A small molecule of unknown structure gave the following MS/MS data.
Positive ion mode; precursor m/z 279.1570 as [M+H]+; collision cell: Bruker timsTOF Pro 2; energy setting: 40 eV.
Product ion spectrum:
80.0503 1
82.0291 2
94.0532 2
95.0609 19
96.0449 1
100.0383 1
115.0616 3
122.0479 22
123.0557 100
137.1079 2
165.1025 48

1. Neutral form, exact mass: 278.1491
2. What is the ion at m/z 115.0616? C3H7N4O+
3. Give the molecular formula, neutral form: C12H18N6O2
4. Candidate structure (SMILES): CCCn1nc(C)c(C(=O)Nc2n[nH]c(OC)n2)c1C
